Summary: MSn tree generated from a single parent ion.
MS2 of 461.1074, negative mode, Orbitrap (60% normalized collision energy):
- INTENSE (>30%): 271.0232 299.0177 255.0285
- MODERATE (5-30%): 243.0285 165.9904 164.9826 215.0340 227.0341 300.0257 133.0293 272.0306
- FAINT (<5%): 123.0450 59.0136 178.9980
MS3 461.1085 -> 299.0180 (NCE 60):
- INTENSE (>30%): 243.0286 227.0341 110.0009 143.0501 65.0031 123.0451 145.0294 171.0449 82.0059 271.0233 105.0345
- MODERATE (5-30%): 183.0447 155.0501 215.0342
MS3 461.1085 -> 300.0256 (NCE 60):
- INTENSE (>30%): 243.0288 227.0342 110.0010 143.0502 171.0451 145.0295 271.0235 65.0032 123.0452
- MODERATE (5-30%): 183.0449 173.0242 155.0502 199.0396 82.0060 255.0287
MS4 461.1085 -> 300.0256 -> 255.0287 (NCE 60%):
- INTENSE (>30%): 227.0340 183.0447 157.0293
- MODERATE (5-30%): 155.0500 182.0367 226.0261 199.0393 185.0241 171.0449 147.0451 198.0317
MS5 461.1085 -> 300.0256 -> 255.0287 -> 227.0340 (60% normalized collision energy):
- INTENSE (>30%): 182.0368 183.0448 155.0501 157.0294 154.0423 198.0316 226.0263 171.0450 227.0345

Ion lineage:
C22H21O11- -(C7H14O4)-> C15H7O7-
C22H21O11- -(C7H13O4)-> C15H8O7- -(CHO2)-> C14H7O5- -(CO)-> C13H7O4-
{"adduct": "[M-H]-", "formula": "C22H22O11", "class": "Flavonoid glycosides", "smiles": "COc1cc(O)c2c(=O)c(OC3OC(C)C(O)C(O)C3O)c(-c3ccc(O)cc3)oc2c1O"}
